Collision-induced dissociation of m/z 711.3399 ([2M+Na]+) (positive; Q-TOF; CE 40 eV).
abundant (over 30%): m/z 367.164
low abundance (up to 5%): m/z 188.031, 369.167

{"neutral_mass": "344.1736", "precursor_ion": "C38H48N4NaO8+", "formula": "C19H24N2O4", "rdbe": "9", "groups": "amide, methoxy, benzene ring, pyridine", "smiles": "c1(C)cc(O)cc(=O)n1CC(=O)N(C)Cc1cc(C)c(OC)c(C)c1"}
